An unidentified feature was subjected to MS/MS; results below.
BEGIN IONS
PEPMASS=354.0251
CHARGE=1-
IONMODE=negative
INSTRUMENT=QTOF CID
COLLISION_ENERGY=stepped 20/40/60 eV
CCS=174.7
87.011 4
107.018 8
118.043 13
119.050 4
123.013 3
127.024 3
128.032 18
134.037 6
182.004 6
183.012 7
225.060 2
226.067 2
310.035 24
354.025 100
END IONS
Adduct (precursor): [M-H]-. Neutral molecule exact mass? 355.0326. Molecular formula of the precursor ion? C15H10F2NO5S-. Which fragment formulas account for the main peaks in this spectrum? 310.035 C14H10F2NO3S-, 183.012 C8H7O3S-, 128.032 C6H4F2N-, 119.050 C8H7O-, 118.043 C8H6O-. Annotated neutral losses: CO2 (carbon dioxide) to 310.035. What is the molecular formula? C15H11F2NO5S. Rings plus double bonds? 10. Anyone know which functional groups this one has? carboxylic acid, aniline nitrogen, sulfonamide, benzene ring, aryl fluoride. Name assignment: 5-(2,3-dihydro-1-benzofuran-5-sulfonamido)-2,4-difluorobenzoic acid. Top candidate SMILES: O=C(O)c1cc(NS(=O)(=O)c2ccc3c(c2)CCO3)c(F)cc1F.
